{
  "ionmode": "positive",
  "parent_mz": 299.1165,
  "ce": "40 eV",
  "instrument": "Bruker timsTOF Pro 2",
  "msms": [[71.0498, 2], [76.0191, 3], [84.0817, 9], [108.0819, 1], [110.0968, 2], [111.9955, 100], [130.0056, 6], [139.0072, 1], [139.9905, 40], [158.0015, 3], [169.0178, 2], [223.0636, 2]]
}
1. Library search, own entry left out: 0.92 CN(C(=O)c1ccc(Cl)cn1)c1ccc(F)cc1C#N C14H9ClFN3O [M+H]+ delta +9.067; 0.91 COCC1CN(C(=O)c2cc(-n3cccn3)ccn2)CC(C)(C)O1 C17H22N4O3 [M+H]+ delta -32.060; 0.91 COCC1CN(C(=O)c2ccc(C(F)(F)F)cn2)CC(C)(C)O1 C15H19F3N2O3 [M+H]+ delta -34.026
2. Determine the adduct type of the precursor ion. [M+H]+
3. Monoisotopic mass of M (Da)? 298.1084
4. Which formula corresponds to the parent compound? C14H19ClN2O3
5. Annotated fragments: 139.9905 C6H3ClNO+, 111.9955 C5H3ClN+, 84.0817 C5H10N+, 76.0191 C5H2N+
6. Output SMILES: CC1(C)CN(C(=O)c2ccc(Cl)cn2)CC(COC)O1
